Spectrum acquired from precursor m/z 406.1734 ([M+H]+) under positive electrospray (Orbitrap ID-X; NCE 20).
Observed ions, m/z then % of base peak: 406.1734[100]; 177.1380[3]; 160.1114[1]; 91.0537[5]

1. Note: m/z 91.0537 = C7H7+
2. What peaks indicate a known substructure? 91.0537 = benzyl/tropylium
3. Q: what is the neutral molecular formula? C21H22F3N3O2
4. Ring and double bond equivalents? 11
5. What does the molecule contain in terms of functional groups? amide; tertiary amine; benzene ring; pyrrolidine; trifluoromethyl
6. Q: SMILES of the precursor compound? O=C(CNC(=O)c1cccc(C(F)(F)F)c1)NC1CCN(Cc2ccccc2)C1
